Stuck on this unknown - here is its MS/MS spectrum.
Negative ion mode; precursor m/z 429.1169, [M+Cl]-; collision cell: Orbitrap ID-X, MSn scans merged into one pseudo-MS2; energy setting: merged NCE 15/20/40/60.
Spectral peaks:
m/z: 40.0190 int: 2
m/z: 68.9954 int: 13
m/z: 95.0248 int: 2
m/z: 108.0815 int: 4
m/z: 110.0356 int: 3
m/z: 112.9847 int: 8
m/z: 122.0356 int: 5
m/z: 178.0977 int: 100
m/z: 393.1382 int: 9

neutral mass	394.1475
precursor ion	C18H23ClFN4O3S-
fragments	178.0977 C9H12N3O-; 122.0356 C5H4N3O-; 110.0356 C4H4N3O-
formula	C18H23FN4O3S
groups	sulfonamide, benzene ring, piperidine, pyrimidine, aryl fluoride
smiles	Cc1cc(S(=O)(=O)NCCOc2cc(N3CCCCC3)ncn2)ccc1F
